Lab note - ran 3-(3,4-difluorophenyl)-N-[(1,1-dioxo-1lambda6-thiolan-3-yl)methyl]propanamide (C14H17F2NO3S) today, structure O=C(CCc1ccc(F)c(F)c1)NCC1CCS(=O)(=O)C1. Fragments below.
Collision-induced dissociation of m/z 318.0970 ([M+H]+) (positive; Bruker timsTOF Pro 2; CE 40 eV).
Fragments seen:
big peaks, over 30%: 127.0364 [C7H5F2+],141.0518 [C8H7F2+]
mid-size peaks, 5 to 30%: 101.0393,121.0456,133.0327 [C5H9O2S+],150.0591 [C5H12NO2S+]
small peaks, up to 5%: 91.0551,169.0469 [C9H7F2O+]
CCS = 167.1
